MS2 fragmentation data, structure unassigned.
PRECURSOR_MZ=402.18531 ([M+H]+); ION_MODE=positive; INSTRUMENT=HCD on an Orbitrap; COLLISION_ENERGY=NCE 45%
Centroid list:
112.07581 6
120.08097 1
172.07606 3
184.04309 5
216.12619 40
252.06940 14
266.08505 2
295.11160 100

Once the [M+H]+ adduct is accounted for, M = 402.18531 - 1.0073 = 401.1780 Da.
51 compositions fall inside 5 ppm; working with C21H27N3O3S (+1.8 ppm; RDBE 10).
Fragment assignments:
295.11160 C14H19N2O3S+, loss of C7H9N
252.06940 C12H14NO3S+, loss of C9H14N2
216.12619 C13H16N2O+, loss of C8H12NO2S
184.04309 C8H10NO2S+, loss of C13H18N2O
172.07606 C11H10NO+, loss of C10H18N2O2S
112.07581 C6H10NO+, loss of C15H18N2O2S
Candidate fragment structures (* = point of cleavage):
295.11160 *CN1CCC(C(=O)c2ccc(NS(C)(=O)=O)cc2)CC1
112.07581 *C(=O)C1CCN(*)CC1
We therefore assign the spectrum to Cc1cccc(CCN2CCC(C(=O)c3ccc(NS(C)(=O)=O)cc3)CC2)n1, a compound of formula C21H27N3O3S.
Any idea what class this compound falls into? Organooxygen compounds / Carbonyl compounds
